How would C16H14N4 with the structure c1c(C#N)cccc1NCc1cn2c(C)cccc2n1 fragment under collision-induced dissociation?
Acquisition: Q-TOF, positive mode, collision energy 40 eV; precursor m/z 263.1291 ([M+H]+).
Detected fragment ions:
intense (>30%): [145.0767]
moderate (5-30%): [119.0613 / 117.0455 / 92.0505]
